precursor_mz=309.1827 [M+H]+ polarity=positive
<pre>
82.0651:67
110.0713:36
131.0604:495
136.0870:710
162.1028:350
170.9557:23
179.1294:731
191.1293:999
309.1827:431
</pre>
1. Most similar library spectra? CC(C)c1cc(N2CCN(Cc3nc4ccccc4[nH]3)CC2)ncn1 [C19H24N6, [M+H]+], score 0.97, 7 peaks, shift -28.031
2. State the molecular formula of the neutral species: C17H20N6
3. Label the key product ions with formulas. 191.1293 C10H15N4+, 179.1294 C9H15N4+, 162.1028 C9H12N3+, 136.0870 C7H10N3+, 131.0604 C8H7N2+, 110.0713 C5H8N3+, 82.0651 C5H8N+
4. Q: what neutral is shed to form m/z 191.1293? C7H6N2
5. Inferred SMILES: Cc1nccc(N2CCN(Cc3nc4ccccc4[nH]3)CC2)n1
6. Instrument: Orbitrap ID-X
7. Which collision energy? NCE 30
